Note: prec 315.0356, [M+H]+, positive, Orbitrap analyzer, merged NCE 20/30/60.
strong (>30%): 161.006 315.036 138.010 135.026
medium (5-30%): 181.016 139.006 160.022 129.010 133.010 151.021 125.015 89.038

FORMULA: C16H11ClN2OS
SMILES: O=C(NN=Cc1cccc(Cl)c1)c1csc2ccccc12
